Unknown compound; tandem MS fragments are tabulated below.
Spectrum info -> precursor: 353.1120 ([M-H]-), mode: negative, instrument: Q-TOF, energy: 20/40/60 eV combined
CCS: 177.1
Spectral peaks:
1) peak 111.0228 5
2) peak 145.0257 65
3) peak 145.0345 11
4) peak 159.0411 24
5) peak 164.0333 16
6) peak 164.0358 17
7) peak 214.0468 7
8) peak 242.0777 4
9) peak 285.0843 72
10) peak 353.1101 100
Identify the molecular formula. C17H17F3N2O3. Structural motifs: amide, benzene ring, furan, trifluoromethyl. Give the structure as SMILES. O=C(NC(C)C(=O)N(C)Cc1ccc(C(F)(F)F)cc1)c1ccco1.
